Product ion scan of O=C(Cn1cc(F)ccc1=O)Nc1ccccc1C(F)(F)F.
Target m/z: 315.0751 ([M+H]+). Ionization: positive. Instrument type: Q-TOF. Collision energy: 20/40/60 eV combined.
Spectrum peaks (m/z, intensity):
96.0248	9
98.0408	53
126.0355	48
154.0305	100
